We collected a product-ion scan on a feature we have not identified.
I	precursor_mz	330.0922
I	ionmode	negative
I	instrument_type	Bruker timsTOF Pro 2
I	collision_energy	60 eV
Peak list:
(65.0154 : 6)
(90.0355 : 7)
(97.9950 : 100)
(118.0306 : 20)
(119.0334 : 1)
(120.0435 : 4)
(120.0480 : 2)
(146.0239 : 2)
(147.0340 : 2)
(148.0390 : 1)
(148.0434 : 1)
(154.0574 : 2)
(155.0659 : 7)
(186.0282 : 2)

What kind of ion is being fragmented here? [M-H]-. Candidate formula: C16H17N3O3S. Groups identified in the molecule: amide, lactam, benzene ring, thiazole. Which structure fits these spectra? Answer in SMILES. CC(C)(C)c1csc(NC(=O)c2cccc3c2OCC(=O)N3)n1.
